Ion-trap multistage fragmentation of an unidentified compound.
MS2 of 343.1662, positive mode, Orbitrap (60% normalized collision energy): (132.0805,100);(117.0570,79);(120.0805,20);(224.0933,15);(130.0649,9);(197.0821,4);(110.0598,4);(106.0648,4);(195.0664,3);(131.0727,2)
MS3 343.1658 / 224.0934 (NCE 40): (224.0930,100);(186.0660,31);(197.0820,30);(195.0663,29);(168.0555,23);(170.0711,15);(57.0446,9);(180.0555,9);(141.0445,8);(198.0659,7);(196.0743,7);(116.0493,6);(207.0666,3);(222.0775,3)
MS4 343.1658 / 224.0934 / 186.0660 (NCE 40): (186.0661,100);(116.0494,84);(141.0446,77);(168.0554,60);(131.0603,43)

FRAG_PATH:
C20H19N6+, minus C8H9N gives C12H10N5+
1. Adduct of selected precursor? [M+H]+
2. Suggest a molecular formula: C20H18N6
3. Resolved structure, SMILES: c1ccc(-n2ncc3c(N4CCC(c5ccccn5)C4)ncnc32)cc1
